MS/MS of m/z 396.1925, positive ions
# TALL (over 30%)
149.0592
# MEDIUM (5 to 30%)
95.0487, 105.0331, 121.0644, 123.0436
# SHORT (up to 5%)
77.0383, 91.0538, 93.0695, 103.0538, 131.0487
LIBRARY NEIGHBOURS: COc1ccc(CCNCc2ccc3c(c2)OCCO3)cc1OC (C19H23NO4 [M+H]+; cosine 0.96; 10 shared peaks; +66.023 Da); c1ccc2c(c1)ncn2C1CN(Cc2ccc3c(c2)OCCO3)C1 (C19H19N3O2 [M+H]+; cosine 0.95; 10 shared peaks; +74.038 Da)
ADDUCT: [M+H]+
CANDIDATE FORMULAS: C15H22F5N7 (-1.2 ppm), C22H25N3O4 (+1.8 ppm), C10H28F3N9S2 (-2.3 ppm), C12H26FN9O3S (-2.8 ppm), C17H26ClN7O2 (+4.0 ppm); 39 CHNOPSFCl formulas within 5 ppm
FORMULA: C22H25N3O4
PRECURSOR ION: C22H26N3O4+
FRAGMENTS: 149.0592 C9H9O2+, 123.0436 C7H7O2+, 121.0644 C8H9O+, 105.0331 C7H5O+, 95.0487 C6H7O+, 93.0695 C7H9+, 91.0538 C7H7+
DIAGNOSTIC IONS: 105.0331 = benzoyl; 91.0538 = benzyl/tropylium
GROUPS: amide, urea, benzene ring, piperidine
SMILES: O=C(NCc1ccc2c(c1)OCCO2)NC1CCN(C(=O)c2ccccc2)CC1
INSTRUMENT: Orbitrap ID-X
COLLISION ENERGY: NCE 60
